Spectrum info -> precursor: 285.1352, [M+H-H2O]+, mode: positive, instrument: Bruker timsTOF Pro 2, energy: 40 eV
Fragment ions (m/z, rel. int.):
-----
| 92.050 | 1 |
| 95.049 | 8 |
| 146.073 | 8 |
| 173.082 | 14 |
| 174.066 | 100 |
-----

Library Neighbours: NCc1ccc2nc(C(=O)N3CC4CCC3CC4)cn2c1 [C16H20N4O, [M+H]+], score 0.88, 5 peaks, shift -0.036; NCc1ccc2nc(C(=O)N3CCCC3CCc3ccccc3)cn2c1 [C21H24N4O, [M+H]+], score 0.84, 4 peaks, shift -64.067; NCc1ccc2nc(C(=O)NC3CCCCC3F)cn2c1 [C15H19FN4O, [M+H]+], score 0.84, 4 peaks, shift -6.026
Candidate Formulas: C15H18N4O3 (+2.0 ppm), C10H18F4N4O2 (+6.3 ppm), C7H23ClN8OS (-6.3 ppm); 32 CHNOPSFCl formulas within 10 ppm
Formula: C15H18N4O3
Name: (1S,2R)-2-{5,7-dimethylpyrazolo[1,5-a]pyrimidine-3-amido}cyclopentane-1-carboxylic acid
Smiles: Cc1cc(C)n2ncc(C(=O)NC3CCCC3C(=O)O)c2n1
